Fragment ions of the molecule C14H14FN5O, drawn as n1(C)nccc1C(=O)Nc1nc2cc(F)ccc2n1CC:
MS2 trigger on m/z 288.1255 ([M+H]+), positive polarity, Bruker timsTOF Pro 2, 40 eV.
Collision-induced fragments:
(83.060,3) C4H7N2+ | (109.040,100) C5H5N2O+ | (150.047,3) C7H5FN3+ | (178.042,30) C8H5FN3O+ | (206.073,21) C10H9FN3O+
